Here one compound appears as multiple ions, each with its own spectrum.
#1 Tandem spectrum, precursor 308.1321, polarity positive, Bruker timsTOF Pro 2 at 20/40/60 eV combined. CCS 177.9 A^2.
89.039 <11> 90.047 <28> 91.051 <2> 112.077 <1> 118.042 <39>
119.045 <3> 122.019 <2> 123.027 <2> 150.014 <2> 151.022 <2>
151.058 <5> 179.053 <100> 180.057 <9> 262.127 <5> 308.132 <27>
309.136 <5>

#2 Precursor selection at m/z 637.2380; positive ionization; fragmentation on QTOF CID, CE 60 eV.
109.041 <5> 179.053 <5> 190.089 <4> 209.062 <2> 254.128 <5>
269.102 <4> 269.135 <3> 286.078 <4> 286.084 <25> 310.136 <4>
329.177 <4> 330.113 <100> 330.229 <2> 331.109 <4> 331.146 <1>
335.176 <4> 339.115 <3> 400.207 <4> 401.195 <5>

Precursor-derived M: 307.1248 from 308.1321 as [M+H]+; 307.1244 from 637.2380 as [2M+Na]+.
formula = C16H21NO3S
fragments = from the [M+H]+ precursor, 262.127 C15H20NOS+, 179.053 C10H11OS+, 118.042 C8H6O+, 90.047 C7H6+, 89.039 C7H5+
smiles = CCSCc1ccc(C(=O)N2CCC(C)(C(=O)O)C2)cc1
name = 1-{4-[(ethylsulfanyl)methyl]benzoyl}-3-methylpyrrolidine-3-carboxylic acid
